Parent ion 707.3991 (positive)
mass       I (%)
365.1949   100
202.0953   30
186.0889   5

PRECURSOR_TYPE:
[2M+Na]+
Monoisotopic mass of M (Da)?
342.2056
Proposed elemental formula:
C19H26N4O2
Report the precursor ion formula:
C38H52N8NaO4+
Fragment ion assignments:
365.1949 C19H26N4NaO2+; 202.0953 C9H13N3NaO+; 186.0889 C10H13NNaO+
Assigned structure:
CCC(C)n1nc(NC(=O)N2CCc3c(cccc3OC)C2)cc1C
MS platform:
Bruker timsTOF Pro 2
Which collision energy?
60 eV
CCS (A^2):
272.1
